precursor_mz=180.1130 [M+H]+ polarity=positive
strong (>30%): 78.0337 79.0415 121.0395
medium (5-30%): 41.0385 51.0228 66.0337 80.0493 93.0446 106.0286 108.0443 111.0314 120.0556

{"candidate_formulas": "C9H13N3O (-0.8 ppm)", "formula": "C9H13N3O", "class": "Organoheterocyclic compounds > Pyridines and derivatives > Pyridinecarboxylic acids and derivatives", "groups": "amide, pyridine", "smiles": "CC(C)NNC(=O)c1ccncc1", "name": "iproniazid", "instrument": "Orbitrap ID-X", "collision_energy": "NCE 60"}
